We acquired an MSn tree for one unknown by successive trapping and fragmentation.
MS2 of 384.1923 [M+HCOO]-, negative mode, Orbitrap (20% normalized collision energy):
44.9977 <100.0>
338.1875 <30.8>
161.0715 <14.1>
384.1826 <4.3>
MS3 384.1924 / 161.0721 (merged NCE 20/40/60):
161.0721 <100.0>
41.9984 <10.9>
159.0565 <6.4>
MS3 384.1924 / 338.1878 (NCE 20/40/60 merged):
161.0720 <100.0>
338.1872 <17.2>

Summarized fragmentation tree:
C21H26N3O4-, minus C12H17NO3 gives C9H9N2O-
C21H26N3O4-, minus CH2O2 gives C20H24N3O2-
Question: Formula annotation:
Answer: C20H25N3O2
Question: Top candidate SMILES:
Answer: C12CCCC1C1CC(NC(=O)Nc3ccc4c(c3)C(=O)NCC4)C2C1
